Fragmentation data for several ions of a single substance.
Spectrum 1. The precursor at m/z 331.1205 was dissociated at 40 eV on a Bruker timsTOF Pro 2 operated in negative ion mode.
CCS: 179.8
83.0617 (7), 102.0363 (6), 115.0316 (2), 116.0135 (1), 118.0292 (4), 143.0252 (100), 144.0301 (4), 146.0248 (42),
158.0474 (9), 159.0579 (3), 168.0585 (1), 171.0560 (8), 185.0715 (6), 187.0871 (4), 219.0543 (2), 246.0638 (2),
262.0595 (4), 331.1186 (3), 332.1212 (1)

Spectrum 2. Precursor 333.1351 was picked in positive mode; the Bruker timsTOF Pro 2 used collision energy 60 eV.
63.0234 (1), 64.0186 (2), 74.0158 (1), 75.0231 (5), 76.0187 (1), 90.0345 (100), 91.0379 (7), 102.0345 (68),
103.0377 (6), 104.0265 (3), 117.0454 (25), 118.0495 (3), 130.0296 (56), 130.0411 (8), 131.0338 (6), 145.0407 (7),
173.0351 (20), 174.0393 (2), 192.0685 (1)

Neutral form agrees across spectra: 332.1278 from 331.1205 as [M-H]-, 332.1278 from 333.1351 as [M+H]+.
Q: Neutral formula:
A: C19H16N4O2
Q: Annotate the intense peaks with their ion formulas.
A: from the [M-H]- precursor, 185.0715 C11H9N2O-; 171.0560 C10H7N2O-; 143.0252 C8H3N2O-; 102.0363 C7H4N-; 83.0617 C4H7N2-
Q: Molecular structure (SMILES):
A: CC(C)c1noc(-c2ccccc2C(=O)Nc2cccc(C#N)c2)n1
